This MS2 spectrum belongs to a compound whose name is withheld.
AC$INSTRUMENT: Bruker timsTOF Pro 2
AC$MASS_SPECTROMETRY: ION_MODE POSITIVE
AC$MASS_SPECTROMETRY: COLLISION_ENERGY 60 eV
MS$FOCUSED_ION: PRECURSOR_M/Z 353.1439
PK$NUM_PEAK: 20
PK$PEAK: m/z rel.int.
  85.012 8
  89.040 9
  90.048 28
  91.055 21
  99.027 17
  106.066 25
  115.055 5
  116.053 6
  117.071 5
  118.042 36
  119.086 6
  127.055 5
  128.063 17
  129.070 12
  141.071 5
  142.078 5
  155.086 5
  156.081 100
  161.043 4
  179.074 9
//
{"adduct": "[M+H]+", "precursor_ion": "C19H21N4OS+", "diagnostic_ions": "91.055 = benzyl/tropylium", "formula": "C19H20N4OS", "groups": "amide, thioether, benzene ring", "smiles": "O=C(NC1CCSCC1)c1ccc(Cn2nnc3ccccc32)cc1", "name": "4-[(1H-1,2,3-benzotriazol-1-yl)methyl]-N-(thian-4-yl)benzamide"}
